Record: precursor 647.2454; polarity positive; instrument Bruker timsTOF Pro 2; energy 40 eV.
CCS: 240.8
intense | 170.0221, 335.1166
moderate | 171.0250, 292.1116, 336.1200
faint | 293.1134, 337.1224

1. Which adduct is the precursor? [2M+Na]+
2. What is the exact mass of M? 312.1274
3. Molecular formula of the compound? C18H17FN2O2
4. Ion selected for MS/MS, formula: C36H34F2N4NaO4+
5. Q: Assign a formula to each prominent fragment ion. 335.1166 C18H17FN2NaO2+
